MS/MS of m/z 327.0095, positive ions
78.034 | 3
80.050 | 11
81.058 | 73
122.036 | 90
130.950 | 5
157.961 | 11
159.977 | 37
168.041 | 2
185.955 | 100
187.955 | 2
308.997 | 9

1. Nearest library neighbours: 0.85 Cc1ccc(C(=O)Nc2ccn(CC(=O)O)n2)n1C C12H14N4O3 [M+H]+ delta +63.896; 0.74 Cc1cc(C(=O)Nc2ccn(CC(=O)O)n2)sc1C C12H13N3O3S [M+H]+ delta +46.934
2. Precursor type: [M+H]+
3. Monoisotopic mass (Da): 326.0015
4. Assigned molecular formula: C11H11BrN4O3
5. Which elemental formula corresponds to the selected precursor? C11H12BrN4O3+
6. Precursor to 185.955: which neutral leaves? C5H7N3O2
7. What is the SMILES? Brc1cc(C(=O)Nc2ccn(CC(=O)O)n2)n(C)c1
8. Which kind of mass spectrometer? Bruker timsTOF Pro 2
9. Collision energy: 40 eV
10. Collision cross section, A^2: 168.1
